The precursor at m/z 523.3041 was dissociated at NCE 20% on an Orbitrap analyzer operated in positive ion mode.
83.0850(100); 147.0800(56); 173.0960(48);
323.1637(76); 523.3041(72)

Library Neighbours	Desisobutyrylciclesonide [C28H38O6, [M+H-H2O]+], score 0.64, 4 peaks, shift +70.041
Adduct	[M+H-H2O]+
Neutral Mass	540.3087
Candidate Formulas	C30H50Cl2N2S (+0.4 ppm), C32H44O7 (-2.4 ppm), C26H42F2N6O2S (+2.9 ppm), C19H43F3N6O8 (-3.8 ppm), C30H47Cl2FN2O (+4.5 ppm); 104 CHNOPSFCl formulas within 5 ppm
Formula	C32H44O7
Precursor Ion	C32H43O6+
Class	Steroids and steroid derivatives / Pregnane steroids
Smiles	CC(C)C(=O)OCC(=O)C12OC(C3CCCCC3)OC1CC1C3CCC4=CC(=O)C=CC4(C)C3C(O)CC12C
Name	Ciclesonide
